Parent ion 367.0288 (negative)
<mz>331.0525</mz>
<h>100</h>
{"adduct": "[M+Cl]-", "formula": "C13H17ClN2O4S", "fragments": "331.0525 C13H16ClN2O4S-", "smiles": "CC1CCC(NS(=O)(=O)c2ccc(Cl)c([N+](=O)[O-])c2)CC1", "instrument": "Orbitrap ID-X", "collision_energy": "NCE 20"}
